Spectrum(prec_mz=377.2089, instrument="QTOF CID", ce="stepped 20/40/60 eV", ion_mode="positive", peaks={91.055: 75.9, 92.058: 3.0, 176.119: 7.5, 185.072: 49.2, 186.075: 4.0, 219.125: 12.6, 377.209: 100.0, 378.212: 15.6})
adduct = [M+H]+
formula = C21H24N6O
precursor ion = C21H25N6O+
fragments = 219.125 C11H15N4O+, 185.072 C11H9N2O+, 176.119 C10H14N3+, 91.055 C7H7+
smiles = O=C(c1cnn(Cc2ccccc2)c1)N1CCCC(c2nnc3n2CCC3)C1
